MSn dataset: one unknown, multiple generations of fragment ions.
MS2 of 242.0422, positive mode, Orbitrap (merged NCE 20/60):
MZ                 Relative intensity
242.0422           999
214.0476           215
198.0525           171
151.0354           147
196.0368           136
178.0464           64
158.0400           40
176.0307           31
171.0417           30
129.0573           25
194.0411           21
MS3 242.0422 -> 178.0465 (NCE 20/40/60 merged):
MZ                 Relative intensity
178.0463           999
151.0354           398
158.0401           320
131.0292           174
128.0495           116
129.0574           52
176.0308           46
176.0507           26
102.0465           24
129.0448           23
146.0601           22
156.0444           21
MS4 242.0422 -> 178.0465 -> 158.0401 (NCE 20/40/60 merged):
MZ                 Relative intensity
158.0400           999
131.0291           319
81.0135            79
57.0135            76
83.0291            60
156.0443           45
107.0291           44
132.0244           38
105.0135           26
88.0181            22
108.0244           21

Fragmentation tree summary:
C11H7F3NO2+ -(CHFO2)-> C10H6F2N+ -(FH)-> C10H5FN+
Precursor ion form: [M+H]+. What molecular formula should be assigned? C11H6F3NO2. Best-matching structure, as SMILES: c1(C(F)(F)F)cccc2c(C(=O)O)cncc12.
